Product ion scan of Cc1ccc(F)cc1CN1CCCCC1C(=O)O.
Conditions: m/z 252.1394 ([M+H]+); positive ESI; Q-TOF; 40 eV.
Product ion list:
strong (>30%): 123.061
medium (5-30%): 77.039 103.055
weak (<5%): 97.045
